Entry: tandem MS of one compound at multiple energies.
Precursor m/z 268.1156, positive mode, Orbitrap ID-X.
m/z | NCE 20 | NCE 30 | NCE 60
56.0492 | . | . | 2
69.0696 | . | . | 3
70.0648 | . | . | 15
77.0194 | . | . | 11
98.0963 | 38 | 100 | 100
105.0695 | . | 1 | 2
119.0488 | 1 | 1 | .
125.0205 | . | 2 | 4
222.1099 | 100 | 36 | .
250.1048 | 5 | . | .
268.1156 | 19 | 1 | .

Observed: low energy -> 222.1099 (C10H15F3NO+) base peak; high energy -> 98.0963 (C6H12N+) base peak.
1. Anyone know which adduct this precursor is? [M+H]+
2. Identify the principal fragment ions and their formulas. 222.1099 C10H15F3NO+; 98.0963 C6H12N+; 77.0194 C3H3F2+; 70.0648 C4H8N+
3. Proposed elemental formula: C11H16F3NO3
4. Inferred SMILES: CC1(C(=O)O)CCCN(C(=O)CCC(F)(F)F)C1
